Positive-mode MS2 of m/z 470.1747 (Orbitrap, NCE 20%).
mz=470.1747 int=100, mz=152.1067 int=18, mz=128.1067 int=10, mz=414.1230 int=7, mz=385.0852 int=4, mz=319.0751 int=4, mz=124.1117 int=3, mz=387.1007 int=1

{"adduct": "[M+H]+", "formula": "C24H25ClFN5O2", "precursor_ion": "C24H26ClFN5O2+", "fragments": "152.1067 C9H14NO+; 124.1117 C8H14N+", "smiles": "COc1cc2ncnc(Nc3ccc(F)c(Cl)c3)c2cc1NC(=O)C=CCN1CCCCC1", "name": "Dacomitinib"}
